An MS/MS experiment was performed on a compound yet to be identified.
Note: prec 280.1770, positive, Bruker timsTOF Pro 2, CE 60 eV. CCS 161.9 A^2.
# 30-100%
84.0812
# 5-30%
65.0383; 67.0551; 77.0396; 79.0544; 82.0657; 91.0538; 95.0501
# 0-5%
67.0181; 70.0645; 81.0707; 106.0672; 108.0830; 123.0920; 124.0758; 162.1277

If [M+H]+ is correct, the neutral compound is 280.1770 - 1.0073 = 279.1697 Da.
8 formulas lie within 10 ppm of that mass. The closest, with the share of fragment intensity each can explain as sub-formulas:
C13H21N5O2 +0.7 ppm, 97%
C10H22FN5O3 -3.4 ppm, 79%
C11H20F3N5 +9.5 ppm, 82%
Since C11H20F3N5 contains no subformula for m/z 95.0501, and C13H21N5O2 yields C6H7O+, the latter is preferred.
Formula C13H21N5O2 matches the most product ion signal (+0.7 ppm, 6 rings plus double bonds).
Annotated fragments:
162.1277 C11H16N+, loss of C2H6N4O2
95.0501 C6H7O+, loss of C7H15N5O
84.0812 C5H10N+, loss of C8H12N4O2; tetrahydropyridinium (piperidine type)
82.0657 C5H8N+, loss of C8H14N4O2
79.0544 C6H7+, loss of C7H15N5O2
77.0396 C6H5+, loss of C7H17N5O2
67.0551 C5H7+, loss of C8H15N5O2
67.0181 C4H3O+, loss of C9H19N5O
65.0383 C5H5+, loss of C8H17N5O2
Annotation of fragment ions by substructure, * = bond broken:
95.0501 *C(=O)CC1(*)CCC1
84.0812 *C1CCCCN1*
82.0657 *C1CCCCN1*
67.0551 *CC1(*)CCC1
Everything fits O=C(CC1(O)CCC1)N1CCCCC1Cc1nn[nH]n1, a C13H21N5O2 molecule.
